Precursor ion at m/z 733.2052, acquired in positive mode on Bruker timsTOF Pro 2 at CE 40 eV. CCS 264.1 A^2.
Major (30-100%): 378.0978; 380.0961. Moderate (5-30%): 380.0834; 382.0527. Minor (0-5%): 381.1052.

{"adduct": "[2M+Na]+", "formula": "C19H18ClN3O2"}
